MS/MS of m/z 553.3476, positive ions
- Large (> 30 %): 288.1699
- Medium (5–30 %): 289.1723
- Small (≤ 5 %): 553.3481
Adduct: [2M+Na]+
Formula: C14H23N3O2
Instrument: Bruker timsTOF Pro 2
Collision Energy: 20/40/60 eV combined
Ccs: 245.5
